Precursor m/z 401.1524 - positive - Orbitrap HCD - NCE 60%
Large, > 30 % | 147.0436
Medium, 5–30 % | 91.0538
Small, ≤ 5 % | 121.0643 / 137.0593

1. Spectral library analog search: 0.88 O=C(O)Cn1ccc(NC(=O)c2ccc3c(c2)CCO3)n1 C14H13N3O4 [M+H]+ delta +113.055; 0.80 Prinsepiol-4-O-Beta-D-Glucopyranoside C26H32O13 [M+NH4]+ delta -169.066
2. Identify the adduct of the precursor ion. [M+H]+
3. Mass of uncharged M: 400.1457
4. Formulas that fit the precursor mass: C19H26FO6P (+0.1 ppm), C21H24N2O4S (-1.4 ppm), C17H17F5N6 (+4.1 ppm); 76 CHNOPSFCl formulas within 5 ppm
5. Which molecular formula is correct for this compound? C21H24N2O4S
6. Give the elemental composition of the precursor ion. C21H25N2O4S+
7. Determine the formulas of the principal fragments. 147.0436 C9H7O2+; 91.0538 C7H7+
8. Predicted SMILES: CCN(CC)S(=O)(=O)c1ccc2c(c1)CCN2C(=O)c1ccc2c(c1)CCO2
